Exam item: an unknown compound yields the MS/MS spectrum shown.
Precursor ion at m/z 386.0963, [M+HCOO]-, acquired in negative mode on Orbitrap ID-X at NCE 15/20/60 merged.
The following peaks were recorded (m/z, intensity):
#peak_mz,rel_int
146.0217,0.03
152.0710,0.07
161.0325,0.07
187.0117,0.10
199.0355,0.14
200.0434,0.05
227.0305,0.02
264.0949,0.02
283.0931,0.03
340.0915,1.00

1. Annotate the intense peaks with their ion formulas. 340.0915 C15H13F3N3O3-; 161.0325 C6H4F3N2-; 152.0710 C8H10NO2-
2. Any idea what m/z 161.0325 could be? C6H4F3N2-
3. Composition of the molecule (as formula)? C15H14F3N3O3
4. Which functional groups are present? amide; pyridine; trifluoromethyl
5. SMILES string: O=C(Nc1ccc(C(F)(F)F)nc1)c1coc(C2CCOCC2)n1
